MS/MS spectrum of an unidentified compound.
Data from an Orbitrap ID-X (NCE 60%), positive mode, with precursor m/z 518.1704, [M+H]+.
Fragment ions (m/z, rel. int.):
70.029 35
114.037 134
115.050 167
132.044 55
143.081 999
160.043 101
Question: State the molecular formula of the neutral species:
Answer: C23H27N5O7S
Question: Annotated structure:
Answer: CCN1CCN(C(=O)NC(C(=O)NC2C(=O)N3C2SC(C)(C)C3C(=O)O)c2ccccc2)C(=O)C1=O
Question: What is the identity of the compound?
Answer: piperacillin
